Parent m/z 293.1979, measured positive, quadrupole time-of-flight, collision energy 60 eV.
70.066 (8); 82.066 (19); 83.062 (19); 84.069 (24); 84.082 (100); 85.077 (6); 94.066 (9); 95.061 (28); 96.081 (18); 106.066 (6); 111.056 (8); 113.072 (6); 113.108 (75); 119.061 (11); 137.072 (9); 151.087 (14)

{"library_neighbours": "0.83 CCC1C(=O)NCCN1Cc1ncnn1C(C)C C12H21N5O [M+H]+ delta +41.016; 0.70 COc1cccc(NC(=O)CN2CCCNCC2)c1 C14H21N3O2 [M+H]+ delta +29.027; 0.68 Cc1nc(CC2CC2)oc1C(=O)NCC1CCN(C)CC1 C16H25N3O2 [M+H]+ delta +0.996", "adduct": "[M+H]+", "formula": "C15H24N4O2", "precursor_ion": "C15H25N4O2+", "groups": "lactam; tertiary amine; piperazine; pyrazole", "smiles": "CCC1C(=O)NCCN1CC1CCOC1c1ccnn1C"}
